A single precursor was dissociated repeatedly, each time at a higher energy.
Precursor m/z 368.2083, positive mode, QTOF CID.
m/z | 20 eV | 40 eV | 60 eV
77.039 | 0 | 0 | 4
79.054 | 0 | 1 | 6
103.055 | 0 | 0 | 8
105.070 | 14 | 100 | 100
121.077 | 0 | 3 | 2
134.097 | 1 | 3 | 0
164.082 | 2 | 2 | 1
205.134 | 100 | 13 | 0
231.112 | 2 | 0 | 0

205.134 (C12H17N2O+) rules the low-energy spectrum, and 105.070 (C8H9+) rules the high-energy one.
{"adduct": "[M+H]+", "fragments": "205.134 C12H17N2O+, 105.070 C8H9+", "formula": "C20H25N5O2", "name": "3-{1-[(4-methylphenyl)methyl]-2-oxopyrrolidin-3-yl}-1-(4,5,6,7-tetrahydro-1H-indazol-5-yl)urea", "smiles": "n1cc2c([nH]1)CCC(NC(=O)NC1CCN(Cc3ccc(C)cc3)C1=O)C2"}
